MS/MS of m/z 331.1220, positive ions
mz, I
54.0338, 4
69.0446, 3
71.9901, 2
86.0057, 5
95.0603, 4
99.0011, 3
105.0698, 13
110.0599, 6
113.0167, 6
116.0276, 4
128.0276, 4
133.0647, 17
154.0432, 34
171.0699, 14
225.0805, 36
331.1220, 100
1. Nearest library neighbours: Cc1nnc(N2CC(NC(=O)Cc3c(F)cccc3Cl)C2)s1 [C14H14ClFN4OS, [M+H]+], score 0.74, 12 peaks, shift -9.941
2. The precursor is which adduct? [M+H]+
3. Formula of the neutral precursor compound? C16H18N4O2S
4. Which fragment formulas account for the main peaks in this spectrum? 225.0805 C9H13N4OS+, 154.0432 C6H8N3S+, 133.0647 C9H9O+
5. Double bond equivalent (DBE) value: 10
6. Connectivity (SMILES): Cc1nnc(N2CC(NC(=O)C3CCc4ccccc4O3)C2)s1
7. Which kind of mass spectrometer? Orbitrap ID-X
8. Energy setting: stepped or merged NCE 20/45/60
